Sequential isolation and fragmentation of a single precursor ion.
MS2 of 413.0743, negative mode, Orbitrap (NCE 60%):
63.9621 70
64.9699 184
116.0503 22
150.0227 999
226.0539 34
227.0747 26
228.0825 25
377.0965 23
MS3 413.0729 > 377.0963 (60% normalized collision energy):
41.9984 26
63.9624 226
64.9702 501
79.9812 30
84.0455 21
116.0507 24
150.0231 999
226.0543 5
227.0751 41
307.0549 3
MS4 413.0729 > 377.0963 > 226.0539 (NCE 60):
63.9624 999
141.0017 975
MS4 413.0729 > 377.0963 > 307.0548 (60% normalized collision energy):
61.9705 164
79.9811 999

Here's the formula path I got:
C18H19ClFN2O4S- -(ClH)-> C18H18FN2O4S- -(C8H6FNO)-> C10H12NO3S-
C18H19ClFN2O4S- -(ClH)-> C18H18FN2O4S- -(CH7FO2)-> C17H11N2O2S-
1. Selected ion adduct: [M+Cl]-
2. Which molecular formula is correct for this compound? C18H19FN2O4S
3. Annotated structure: C1OCCC1NS(=O)(=O)c1cccc(C(=O)Nc2ccc(F)c(C)c2)c1
